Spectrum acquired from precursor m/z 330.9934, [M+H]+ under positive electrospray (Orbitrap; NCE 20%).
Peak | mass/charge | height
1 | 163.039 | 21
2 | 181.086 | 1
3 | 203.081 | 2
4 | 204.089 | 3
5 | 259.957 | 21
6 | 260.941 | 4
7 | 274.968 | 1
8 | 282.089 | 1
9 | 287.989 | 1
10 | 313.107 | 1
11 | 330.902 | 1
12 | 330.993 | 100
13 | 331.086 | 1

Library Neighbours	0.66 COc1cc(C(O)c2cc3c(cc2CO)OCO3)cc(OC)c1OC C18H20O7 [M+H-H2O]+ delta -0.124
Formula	C11H11IN2O2
Groups	methoxy; benzene ring
Smiles	CCc1nnc(-c2ccc(OC)c(I)c2)o1
